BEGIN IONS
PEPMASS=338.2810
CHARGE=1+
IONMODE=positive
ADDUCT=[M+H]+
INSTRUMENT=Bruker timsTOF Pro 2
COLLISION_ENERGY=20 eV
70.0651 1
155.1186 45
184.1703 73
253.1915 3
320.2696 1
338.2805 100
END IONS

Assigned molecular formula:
C19H35N3O2
Identify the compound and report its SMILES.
C1(C2CCCCC2(C)O)CCCN1C(=O)NCCN1CCCC1C
